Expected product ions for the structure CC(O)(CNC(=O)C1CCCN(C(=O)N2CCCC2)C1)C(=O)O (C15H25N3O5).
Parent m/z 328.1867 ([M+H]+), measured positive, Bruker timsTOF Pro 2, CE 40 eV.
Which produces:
[
m_z:211.109 height:100 assignment:C10H15N2O3+
m_z:98.060 height:83 assignment:C5H8NO+
m_z:112.076 height:79 assignment:C6H10NO+
m_z:84.081 height:65 assignment:C5H10N+
m_z:209.129 height:44 assignment:C11H17N2O2+
m_z:193.098 height:28 assignment:C10H13N2O2+
m_z:94.066 height:25 assignment:C6H8N+
m_z:183.113 height:21 assignment:C9H15N2O2+
]
